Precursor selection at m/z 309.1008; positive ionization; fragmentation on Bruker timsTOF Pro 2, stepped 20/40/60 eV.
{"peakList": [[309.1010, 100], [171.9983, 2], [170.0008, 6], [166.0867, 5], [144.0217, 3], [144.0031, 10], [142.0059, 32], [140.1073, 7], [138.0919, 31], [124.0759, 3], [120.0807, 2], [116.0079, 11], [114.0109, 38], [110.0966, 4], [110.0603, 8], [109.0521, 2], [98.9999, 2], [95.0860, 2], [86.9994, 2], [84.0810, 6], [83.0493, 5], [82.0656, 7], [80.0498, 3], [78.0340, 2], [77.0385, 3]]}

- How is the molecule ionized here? [M+H]+
- Theoretical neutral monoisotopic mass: 308.0928
- Identify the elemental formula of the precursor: C15H18ClN2O3+
- Assign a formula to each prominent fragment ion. 142.0059 C6H5ClNO+; 138.0919 C8H12NO+; 114.0109 C5H5ClN+
- Composition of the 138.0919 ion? C8H12NO+
- Mass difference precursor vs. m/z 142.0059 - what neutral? C9H13NO2
- So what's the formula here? C15H17ClN2O3
- double_bond_equivalents: 8
- Annotated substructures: amide; phenol; benzene ring; aryl chloride
- Any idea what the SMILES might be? CCc1noc(CC)c1CC(=O)Nc1cccc(Cl)c1O
- Compound: N-(3-chloro-2-hydroxyphenyl)-2-(3,5-diethyl-1,2-oxazol-4-yl)acetamide
